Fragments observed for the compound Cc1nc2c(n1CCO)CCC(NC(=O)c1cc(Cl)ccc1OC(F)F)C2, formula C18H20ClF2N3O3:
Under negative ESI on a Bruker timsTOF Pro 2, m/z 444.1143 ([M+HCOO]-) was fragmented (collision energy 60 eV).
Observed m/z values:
strong (>30%): 348.1120 [C17H19ClN3O3-] 318.1015 [C16H17ClN3O2-] 170.0015 [C7H5ClNO2-] 126.9956 [C6H4ClO-]
medium (5-30%): 196.0165
weak (<5%): 346.1033
CCS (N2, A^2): 191.8
